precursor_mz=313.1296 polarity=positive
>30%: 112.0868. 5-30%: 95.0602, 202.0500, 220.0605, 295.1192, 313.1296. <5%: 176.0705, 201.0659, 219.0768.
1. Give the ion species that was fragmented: [M+H]+
2. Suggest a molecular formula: C16H16N4O3
3. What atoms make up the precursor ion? C16H17N4O3+
4. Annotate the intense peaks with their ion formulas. 295.1192 C16H15N4O2+, 202.0500 C11H8NO3+, 201.0659 C11H9N2O2+, 112.0868 C5H10N3+, 95.0602 C5H7N2+
5. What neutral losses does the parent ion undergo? H2O (water) to 295.1192
6. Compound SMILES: COc1ccc2c(=O)c(C(=O)NCCc3cnc[nH]3)c[nH]c2c1
7. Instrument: Orbitrap ID-X
8. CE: 30% (normalized)
